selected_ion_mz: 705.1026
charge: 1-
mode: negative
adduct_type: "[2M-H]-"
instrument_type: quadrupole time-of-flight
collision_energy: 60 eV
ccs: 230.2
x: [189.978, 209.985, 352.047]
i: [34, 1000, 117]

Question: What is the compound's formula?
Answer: C13H14F3NO5S
Question: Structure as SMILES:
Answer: O=C(O)C1(CNS(=O)(=O)c2cc(F)c(F)cc2F)CCOCC1
